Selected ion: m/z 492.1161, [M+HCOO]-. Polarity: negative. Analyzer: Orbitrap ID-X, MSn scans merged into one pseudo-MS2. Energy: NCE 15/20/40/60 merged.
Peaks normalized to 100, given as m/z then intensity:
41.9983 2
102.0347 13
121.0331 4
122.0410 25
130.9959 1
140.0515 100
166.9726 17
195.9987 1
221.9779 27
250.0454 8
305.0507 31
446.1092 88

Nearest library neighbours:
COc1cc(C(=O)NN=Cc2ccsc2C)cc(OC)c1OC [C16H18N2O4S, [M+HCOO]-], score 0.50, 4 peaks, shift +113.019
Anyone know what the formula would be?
C22H23ClFN3O2S
Anything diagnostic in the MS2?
41.9983 = cyanate
What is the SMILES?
c1(CO)ccc(NC(=O)NCc2sc(C(C)(C)C)nc2-c2cccc(Cl)c2)cc1F
